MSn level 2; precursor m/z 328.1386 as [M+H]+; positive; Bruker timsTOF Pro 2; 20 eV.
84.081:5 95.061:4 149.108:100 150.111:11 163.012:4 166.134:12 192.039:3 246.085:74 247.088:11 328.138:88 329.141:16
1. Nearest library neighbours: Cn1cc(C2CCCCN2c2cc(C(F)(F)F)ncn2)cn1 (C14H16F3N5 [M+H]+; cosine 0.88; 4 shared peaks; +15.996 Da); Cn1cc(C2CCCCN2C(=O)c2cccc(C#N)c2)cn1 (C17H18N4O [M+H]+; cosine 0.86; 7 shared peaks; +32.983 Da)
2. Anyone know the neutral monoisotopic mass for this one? 327.1307
3. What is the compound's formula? C14H16F3N5O
4. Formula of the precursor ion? C14H17F3N5O+
5. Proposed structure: c1(C(=O)N2CCCCC2c2cnn(C)c2)cc(C(F)(F)F)n[nH]1
